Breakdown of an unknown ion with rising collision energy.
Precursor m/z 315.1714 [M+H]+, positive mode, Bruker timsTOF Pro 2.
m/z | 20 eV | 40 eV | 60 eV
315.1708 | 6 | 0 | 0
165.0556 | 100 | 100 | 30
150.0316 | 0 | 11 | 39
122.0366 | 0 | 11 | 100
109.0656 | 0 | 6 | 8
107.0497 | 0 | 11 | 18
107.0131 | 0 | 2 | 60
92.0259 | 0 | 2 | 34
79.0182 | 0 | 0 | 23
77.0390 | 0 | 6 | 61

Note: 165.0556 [C9H9O3+] is the top peak at low CE, replaced by 122.0366 [C7H6O2+] once the energy is high.
fragments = 165.0556 C9H9O3+; 122.0366 C7H6O2+; 107.0497 C7H7O+; 92.0259 C6H4O+; 79.0182 C5H3O+; 77.0390 C6H5+
formula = C18H22N2O3
smiles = COc1ccc(OC)c(C(=O)N2CCC(n3cccc3)CC2)c1
name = 1-(2,5-dimethoxybenzoyl)-4-(1H-pyrrol-1-yl)piperidine
